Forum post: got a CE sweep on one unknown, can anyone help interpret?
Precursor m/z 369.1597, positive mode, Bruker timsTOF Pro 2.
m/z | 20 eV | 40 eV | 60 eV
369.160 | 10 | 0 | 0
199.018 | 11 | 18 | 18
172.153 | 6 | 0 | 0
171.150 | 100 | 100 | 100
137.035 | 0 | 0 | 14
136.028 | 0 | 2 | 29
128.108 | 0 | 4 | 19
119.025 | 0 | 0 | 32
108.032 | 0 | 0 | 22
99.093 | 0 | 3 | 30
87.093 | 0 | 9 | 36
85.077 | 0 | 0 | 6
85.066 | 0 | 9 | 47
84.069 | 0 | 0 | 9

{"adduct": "[M+H]+", "fragments": "171.150 C9H19N2O+, 128.108 C7H14NO+, 119.025 C6H3N2O+, 108.032 C5H4N2O+, 99.093 C5H11N2+, 87.093 C4H11N2+, 85.066 C5H9O+", "formula": "C16H24N4O4S", "smiles": "CS(=O)(=O)c1ccc(NC(=O)N2CCN(CC3CCCO3)CC2)cn1"}
